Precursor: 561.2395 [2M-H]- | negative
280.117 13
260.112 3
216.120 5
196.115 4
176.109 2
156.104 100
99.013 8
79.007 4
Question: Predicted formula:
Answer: C12H18F3NO3
Question: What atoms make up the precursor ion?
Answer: C24H35F6N2O6-
Question: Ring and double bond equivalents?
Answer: 3
Question: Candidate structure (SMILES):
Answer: CC1CCC(NC(=O)CCC(F)(F)F)(C(=O)O)CC1
Question: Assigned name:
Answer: 4-methyl-1-(4,4,4-trifluorobutanamido)cyclohexane-1-carboxylic acid
Question: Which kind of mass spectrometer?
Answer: Bruker timsTOF Pro 2
Question: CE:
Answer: 60 eV
Question: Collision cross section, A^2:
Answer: 229.7
